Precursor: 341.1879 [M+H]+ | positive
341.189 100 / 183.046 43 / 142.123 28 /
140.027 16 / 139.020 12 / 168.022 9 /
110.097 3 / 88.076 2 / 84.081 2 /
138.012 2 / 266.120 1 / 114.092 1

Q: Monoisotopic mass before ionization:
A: 340.1798
Q: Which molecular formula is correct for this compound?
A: C17H25FN2O4
Q: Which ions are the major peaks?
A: 183.046 C9H8FO3+; 142.123 C8H16NO+; 140.027 C7H5FO2+; 139.020 C7H4FO2+
Q: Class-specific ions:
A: 84.081 = tetrahydropyridinium (piperidine type)
Q: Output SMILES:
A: COCCN1CCC(NC(=O)c2c(F)ccc(OC)c2OC)CC1
Q: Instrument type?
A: Bruker timsTOF Pro 2
Q: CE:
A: stepped 20/40/60 eV
Q: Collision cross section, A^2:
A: 176.8
